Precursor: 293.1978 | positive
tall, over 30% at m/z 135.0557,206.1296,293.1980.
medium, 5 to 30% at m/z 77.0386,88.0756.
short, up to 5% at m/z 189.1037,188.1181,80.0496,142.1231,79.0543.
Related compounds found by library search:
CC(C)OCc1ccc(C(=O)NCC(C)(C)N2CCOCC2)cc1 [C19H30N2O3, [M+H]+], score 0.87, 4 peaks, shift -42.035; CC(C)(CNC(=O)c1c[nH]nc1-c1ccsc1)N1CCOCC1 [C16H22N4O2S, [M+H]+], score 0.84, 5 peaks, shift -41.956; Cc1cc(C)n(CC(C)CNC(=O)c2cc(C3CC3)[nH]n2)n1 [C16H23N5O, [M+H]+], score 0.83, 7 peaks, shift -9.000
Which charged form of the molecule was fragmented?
[M+H]+
Formula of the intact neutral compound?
C15H24N4O2
Detected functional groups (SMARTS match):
amide, tertiary amine, morpholine, pyrazole
Putative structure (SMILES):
CC(C)(CNC(=O)c1cc(C2CC2)[nH]n1)N1CCOCC1
Instrument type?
Bruker timsTOF Pro 2
Collision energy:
stepped 20/40/60 eV
CCS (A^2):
172.5
